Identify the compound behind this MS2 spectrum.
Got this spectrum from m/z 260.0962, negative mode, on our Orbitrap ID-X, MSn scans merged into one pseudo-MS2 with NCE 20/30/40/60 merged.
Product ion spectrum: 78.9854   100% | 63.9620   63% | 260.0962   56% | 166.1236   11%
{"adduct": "[M-H]-", "fragments": "166.1236 C10H16NO-, 78.9854 CH3O2S-, 63.9620 O2S-", "formula": "C11H19NO4S", "groups": "amide, sulfone", "smiles": "CS(=O)(=O)CC1(C(=O)NC2CCCC2)COC1"}
